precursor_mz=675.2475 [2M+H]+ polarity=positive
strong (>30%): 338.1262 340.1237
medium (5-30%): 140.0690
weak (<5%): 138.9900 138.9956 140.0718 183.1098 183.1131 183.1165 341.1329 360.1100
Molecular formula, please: C16H20ClN3O3
Tentative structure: CN1CCC(C(=O)NCCNC(=O)c2ccccc2Cl)CC1=O
Name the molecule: 2-chloro-N-{2-[(1-methyl-2-oxopiperidin-4-yl)formamido]ethyl}benzamide
Instrument: Bruker timsTOF Pro 2
Which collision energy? 40 eV
Collision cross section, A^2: 239.2
